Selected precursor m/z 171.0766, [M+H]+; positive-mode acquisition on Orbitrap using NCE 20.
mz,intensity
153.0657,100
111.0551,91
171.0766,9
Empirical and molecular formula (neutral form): C7H10N2O3. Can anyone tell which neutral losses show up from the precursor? H2O (water) to 153.0657, C2H4O2 (acetic acid) to 111.0551. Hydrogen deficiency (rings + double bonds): 4. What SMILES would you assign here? C1(CCC(=O)O)C(=O)NN=C1C.
